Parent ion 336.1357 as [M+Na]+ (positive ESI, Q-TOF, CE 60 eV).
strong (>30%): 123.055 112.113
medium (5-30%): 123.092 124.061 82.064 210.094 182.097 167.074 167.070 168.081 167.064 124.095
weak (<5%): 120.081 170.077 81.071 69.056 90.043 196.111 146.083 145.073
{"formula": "C14H23N3O3S", "groups": "amide, pyrazole", "smiles": "CCc1cc(C(=O)N(C)C2CCCCC2S(C)(=O)=O)[nH]n1"}
